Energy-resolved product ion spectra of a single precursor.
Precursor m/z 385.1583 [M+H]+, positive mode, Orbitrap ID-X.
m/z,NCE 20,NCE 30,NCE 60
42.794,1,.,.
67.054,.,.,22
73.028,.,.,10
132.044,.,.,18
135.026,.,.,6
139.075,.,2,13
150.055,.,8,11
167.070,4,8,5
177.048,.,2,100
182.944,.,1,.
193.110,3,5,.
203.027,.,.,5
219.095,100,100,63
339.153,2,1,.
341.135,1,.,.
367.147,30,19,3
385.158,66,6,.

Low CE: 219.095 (C12H15N2S+) most intense. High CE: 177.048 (C9H9N2S+) most intense.
Question: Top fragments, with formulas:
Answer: 367.147 C21H23N2O2S+, 219.095 C12H15N2S+, 177.048 C9H9N2S+, 150.055 C8H8NO2+, 139.075 C8H11O2+, 73.028 C3H5O2+, 67.054 C5H7+
Question: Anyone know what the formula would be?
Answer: C21H24N2O3S
Question: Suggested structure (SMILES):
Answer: c1cc(C(C)C)ccc1-c1csc(NC(=O)C2C3CCC(C3)C2C(=O)O)n1
